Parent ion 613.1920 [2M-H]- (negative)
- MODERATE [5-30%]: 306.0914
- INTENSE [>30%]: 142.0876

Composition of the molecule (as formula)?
C14H17N3O3S
Key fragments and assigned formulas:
142.0876 C7H12NO2-
Deduced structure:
O=C(Cc1cn2ccsc2n1)NC1(C(=O)O)CCCCC1
MS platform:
Bruker timsTOF Pro 2
Collision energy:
60 eV
Collision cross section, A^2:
232.5
